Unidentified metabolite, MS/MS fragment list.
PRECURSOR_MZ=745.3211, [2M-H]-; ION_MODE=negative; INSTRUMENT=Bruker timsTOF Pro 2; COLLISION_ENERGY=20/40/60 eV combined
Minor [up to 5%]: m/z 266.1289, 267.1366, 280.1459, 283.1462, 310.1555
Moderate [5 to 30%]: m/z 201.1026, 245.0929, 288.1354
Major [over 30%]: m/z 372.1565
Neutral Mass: 373.1638
Precursor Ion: C38H45N6O10-
Fragments: 372.1565 C19H22N3O5-, 310.1555 C18H20N3O2-, 288.1354 C15H18N3O3-, 201.1026 C12H13N2O-
Formula: C19H23N3O5
Rdbe: 10
Groups: carboxylic acid; amide; benzene ring; morpholine
Smiles: C1COC(CC(=O)O)CN1C(=O)c1ccccc1-c1nc(C(C)(C)C)no1
Name: 2-{4-[2-(3-tert-butyl-1,2,4-oxadiazol-5-yl)benzoyl]morpholin-2-yl}acetic acid
